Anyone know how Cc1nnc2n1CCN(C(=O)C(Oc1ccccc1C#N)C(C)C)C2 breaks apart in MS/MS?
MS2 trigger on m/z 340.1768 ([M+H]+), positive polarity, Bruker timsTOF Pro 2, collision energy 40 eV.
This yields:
97.0638 4 C6H9O+
110.0718 4 C5H8N3+
111.0794 3 C7H11O+
137.0827 100 C6H9N4+
139.0983 7 C6H11N4+
207.1250 14 C10H15N4O+
221.1405 2 C11H17N4O+
222.1485 2
CCS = 177.3
